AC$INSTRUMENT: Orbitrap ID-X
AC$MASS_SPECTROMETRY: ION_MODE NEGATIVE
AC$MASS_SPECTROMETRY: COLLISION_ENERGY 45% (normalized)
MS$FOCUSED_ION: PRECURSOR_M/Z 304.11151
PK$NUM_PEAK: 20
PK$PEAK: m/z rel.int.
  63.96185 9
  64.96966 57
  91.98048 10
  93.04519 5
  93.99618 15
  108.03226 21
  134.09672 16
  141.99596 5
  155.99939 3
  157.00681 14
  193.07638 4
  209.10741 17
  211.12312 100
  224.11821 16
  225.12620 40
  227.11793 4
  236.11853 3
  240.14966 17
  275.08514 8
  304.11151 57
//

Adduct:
[M-H]-
Formula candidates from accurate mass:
C13H21FNO4P (-1.4 ppm), C8H16FN9OS (+1.7 ppm), C15H19N3O2S (-3.3 ppm), C7H21ClFN7OS (-4.3 ppm); 20 CHNOPSFCl formulas within 5 ppm
From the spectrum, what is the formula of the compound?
C15H19N3O2S
Which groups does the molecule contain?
aniline nitrogen; sulfonamide; benzene ring; pyridine
Assigned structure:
CNS(=O)(=O)c1cccnc1Nc1cccc(C(C)C)c1
